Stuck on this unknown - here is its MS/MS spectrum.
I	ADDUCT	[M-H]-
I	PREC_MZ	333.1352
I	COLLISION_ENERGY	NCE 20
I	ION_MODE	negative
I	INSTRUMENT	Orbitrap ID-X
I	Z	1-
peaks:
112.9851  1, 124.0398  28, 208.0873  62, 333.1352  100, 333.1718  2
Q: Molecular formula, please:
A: C19H18N4O2
Q: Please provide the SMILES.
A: O=C(CNC(=O)C1CC1)Nc1ccc(-n2cnc3ccccc32)cc1
